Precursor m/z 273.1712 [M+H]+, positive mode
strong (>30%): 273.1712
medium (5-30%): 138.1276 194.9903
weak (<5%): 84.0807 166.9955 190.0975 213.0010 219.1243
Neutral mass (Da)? 272.1637. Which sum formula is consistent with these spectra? C15H20N4O. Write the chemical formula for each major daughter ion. 138.1276 C9H16N+. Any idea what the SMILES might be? O=c1[nH]c2cccnc2n1C1CCCN(CC2CC2)C1. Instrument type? Orbitrap ID-X. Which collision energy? NCE 20%.
